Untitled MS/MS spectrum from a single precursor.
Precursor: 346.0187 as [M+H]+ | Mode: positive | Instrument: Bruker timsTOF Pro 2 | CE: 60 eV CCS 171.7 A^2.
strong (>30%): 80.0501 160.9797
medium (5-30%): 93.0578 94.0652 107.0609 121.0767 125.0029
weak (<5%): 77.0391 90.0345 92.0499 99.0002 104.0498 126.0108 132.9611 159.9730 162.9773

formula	C13H13Cl2N3O2S
smiles	Cn1nc(C2CC2)cc1S(=O)(=O)Nc1c(Cl)cccc1Cl
